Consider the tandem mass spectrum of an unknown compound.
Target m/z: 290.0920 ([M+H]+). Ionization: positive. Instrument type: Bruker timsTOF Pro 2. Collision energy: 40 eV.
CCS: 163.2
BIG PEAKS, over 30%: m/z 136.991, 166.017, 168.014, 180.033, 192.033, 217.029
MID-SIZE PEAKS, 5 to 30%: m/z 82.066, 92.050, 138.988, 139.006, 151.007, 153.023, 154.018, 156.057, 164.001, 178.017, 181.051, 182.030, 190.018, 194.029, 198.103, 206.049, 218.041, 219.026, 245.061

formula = C12H12ClN7
smiles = N#Cc1cnc(N2CCCC(c3nnn[nH]3)C2)c(Cl)c1
name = 5-chloro-6-[3-(1H-1,2,3,4-tetrazol-5-yl)piperidin-1-yl]pyridine-3-carbonitrile
